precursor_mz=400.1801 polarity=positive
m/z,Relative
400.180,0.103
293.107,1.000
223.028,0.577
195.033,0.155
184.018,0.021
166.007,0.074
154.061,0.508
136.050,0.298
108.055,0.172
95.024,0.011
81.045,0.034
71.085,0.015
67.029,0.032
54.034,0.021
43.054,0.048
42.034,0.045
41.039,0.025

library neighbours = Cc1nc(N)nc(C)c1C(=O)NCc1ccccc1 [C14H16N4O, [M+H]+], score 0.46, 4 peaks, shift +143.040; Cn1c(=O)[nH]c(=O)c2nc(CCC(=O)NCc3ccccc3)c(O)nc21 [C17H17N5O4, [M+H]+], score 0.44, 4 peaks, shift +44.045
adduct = [M+H]+
candidate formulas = C20H25N5O2S (-0.2 ppm), C14H24F3N5O5 (-0.3 ppm), C11H27FN9O2PS (-0.5 ppm), C18H19F2N9 (-0.8 ppm); 43 CHNOPSFCl formulas within 5 ppm
formula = C20H25N5O2S
groups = amide; thioether; benzene ring; pyrazole; pyrimidine
smiles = CC(C)CCn1c(SCC(=O)N(C)c2ccccc2)nc2cn(C)nc2c1=O
instrument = Orbitrap ID-X, MSn scans merged into one pseudo-MS2
collision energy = stepped or merged NCE 15/20/40/60
